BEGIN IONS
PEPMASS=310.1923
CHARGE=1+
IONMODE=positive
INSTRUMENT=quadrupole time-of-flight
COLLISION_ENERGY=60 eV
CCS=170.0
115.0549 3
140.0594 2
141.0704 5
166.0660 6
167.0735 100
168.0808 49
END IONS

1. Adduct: [M+H]+
2. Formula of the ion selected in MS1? C19H24N3O+
3. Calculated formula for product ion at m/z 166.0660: C12H8N+
4. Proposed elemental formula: C19H23N3O
5. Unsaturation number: 10
6. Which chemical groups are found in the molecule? amide; tertiary amine; benzene ring; pyridine; piperidine
7. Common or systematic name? N-methyl-1-{[3-(pyridin-2-yl)phenyl]methyl}piperidine-2-carboxamide
8. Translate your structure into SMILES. CNC(=O)C1CCCCN1Cc1cccc(-c2ccccn2)c1
